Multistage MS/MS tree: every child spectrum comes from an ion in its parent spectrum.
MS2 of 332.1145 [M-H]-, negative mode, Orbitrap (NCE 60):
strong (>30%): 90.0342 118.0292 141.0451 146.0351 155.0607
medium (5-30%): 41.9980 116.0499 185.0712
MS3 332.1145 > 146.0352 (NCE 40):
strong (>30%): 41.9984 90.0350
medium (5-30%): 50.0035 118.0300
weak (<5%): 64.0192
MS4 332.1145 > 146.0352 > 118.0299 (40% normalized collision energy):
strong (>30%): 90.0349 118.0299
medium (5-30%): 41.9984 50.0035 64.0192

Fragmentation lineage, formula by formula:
C18H14N5O2- -(C11H10N2O)-> C7H4N3O- -(N2)-> C7H4NO-
formula	C18H15N5O2
smiles	N(CCn1nnc2ccccc2c1=O)C(=O)c1c[nH]c2ccccc12
